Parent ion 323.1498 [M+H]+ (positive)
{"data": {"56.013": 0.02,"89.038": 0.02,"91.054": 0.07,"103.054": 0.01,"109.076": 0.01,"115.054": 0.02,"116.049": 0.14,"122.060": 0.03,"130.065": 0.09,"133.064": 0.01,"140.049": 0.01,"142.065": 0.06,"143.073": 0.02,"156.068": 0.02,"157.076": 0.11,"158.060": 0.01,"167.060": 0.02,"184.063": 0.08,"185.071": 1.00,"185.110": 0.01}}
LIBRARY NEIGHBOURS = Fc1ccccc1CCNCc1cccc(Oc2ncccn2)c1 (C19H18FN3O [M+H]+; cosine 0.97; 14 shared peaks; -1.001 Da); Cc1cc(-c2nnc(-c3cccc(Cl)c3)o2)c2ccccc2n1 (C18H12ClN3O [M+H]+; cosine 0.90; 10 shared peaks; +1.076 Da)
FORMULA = C18H18N4O2
INSTRUMENT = Orbitrap ID-X
COLLISION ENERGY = NCE 60%
